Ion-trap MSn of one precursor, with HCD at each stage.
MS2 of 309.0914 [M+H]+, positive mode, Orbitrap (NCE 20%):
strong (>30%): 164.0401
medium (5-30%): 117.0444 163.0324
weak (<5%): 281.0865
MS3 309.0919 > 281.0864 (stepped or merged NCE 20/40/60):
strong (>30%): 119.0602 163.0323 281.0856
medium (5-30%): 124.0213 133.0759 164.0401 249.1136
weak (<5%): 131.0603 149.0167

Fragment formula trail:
C15H13N6S+ -(N2)-> C15H13N4S+
{"formula": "C15H12N6S", "smiles": "Cn1c(Sc2nnnn2-c2ccccc2)nc2ccccc21"}
